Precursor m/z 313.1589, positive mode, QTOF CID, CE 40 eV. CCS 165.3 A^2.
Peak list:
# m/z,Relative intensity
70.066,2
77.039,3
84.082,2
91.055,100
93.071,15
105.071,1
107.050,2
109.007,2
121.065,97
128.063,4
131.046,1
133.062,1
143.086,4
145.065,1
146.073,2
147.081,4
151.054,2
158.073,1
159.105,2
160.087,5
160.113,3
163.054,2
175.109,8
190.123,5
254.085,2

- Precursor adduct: [M+H]+
- Based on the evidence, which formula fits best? C15H24N2O3S
- SMILES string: COc1ccccc1CC1CCCN1S(=O)(=O)NC(C)C
- Identity: 2-[(2-methoxyphenyl)methyl]-N-(propan-2-yl)pyrrolidine-1-sulfonamide
